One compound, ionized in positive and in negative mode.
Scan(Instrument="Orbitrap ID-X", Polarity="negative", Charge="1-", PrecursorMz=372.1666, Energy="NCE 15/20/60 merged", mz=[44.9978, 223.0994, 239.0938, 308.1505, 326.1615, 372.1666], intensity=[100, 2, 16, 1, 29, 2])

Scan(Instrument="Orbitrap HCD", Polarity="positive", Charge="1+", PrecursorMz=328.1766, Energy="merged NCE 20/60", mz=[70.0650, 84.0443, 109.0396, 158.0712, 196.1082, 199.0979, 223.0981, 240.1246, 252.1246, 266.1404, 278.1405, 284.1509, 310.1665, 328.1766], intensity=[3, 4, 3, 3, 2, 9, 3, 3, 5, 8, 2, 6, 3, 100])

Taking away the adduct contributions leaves 327.1684 from 372.1666 as [M+HCOO]-, 327.1693 from 328.1766 as [M+H]+.
formula: C17H21N5O2
fragments: from the [M+H]+ precursor, 310.1665 C17H20N5O+, 284.1509 C15H18N5O+, 266.1404 C15H16N5+, 252.1246 C14H14N5+, 84.0443 C4H6NO+
smiles: c1ccc(C)cc1-c1nc2nc(C)cc(N(CCO)CCO)n2n1
name: 2-[(2-HYDROXYETHYL)[5-METHYL-2-(3-METHYLPHENYL)-[1,2,4]TRIAZOLO[1,5-A]PYRIMIDIN-7-YL]AMINO]ETHAN-1-OL
